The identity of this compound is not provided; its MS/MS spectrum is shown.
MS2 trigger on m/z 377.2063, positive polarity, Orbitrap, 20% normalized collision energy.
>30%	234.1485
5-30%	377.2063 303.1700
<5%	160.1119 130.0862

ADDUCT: [M+H]+
FORMULA: C20H28N2O5
CLASS: Organic acids and derivatives > Carboxylic acids and derivatives > Amino acids, peptides, and analogues
SMILES: CCOC(=O)C(CCc1ccccc1)NC(C)C(=O)N1CCCC1C(=O)O
NAME: enalapril
